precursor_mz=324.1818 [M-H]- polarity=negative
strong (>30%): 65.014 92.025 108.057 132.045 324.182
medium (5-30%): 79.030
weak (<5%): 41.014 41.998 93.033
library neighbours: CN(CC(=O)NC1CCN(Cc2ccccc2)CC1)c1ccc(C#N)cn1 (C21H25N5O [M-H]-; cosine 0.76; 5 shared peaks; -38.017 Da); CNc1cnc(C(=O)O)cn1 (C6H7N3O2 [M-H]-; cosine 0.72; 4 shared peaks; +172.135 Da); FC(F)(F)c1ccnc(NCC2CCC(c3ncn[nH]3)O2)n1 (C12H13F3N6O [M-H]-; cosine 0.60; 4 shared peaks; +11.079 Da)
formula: C18H23N5O
precursor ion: C18H22N5O-
smiles: Cc1ccccc1NC(=O)N1CCC(N(C)c2ccncn2)CC1
instrument: Orbitrap ID-X, MSn scans merged into one pseudo-MS2
collision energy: stepped or merged NCE 20/40/45/60
